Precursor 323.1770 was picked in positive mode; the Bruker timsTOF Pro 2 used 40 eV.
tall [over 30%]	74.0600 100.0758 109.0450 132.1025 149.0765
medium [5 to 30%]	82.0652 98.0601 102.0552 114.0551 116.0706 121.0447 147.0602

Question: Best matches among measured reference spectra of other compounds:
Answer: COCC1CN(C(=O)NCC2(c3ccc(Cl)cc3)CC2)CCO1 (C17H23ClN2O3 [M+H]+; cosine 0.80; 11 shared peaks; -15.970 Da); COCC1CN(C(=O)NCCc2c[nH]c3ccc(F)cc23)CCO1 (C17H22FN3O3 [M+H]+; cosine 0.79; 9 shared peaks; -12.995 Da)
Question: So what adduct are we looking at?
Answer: [M+H]+
Question: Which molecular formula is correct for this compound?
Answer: C17H23FN2O3
Question: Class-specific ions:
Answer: 109.0450 = fluorobenzyl, 100.0758 = methylene-morpholinium
Question: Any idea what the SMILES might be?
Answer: COCC1CN(C(=O)NCC2(c3ccccc3F)CC2)CCO1
